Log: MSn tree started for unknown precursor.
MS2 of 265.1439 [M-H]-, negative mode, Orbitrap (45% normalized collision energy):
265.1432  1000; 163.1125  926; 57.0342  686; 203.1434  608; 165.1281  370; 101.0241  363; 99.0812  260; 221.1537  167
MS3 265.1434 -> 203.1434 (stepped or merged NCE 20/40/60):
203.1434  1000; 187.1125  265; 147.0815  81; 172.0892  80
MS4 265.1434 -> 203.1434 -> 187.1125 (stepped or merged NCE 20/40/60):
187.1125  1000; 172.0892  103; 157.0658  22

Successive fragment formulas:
C15H21O4- -(CH2O3)-> C14H19O- -(CH4)-> C13H15O-
formula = C15H22O4
smiles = CC1C(=O)CC2C3C(O)CC(C(=O)O)C12CC3(C)C
